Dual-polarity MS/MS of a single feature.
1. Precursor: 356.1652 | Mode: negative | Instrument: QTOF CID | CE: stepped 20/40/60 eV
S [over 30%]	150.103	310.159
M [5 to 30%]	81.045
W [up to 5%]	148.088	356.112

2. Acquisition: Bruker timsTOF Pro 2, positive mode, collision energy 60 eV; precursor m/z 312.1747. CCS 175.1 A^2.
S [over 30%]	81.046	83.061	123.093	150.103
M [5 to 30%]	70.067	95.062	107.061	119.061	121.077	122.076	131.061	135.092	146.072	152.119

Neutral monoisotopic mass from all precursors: 311.1670 from 356.1652 as [M+HCOO]-, 311.1674 from 312.1747 as [M+H]+.
1. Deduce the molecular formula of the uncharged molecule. C15H25N3O2S
2. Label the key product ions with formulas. from the [M+HCOO]- precursor, 310.159 C15H24N3O2S-; 150.103 C8H12N3-; 81.045 C4H5N2-
3. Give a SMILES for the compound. CC1CC(C)(CS(=O)(=O)N2CCCC(c3ccn[nH]3)C2)C1
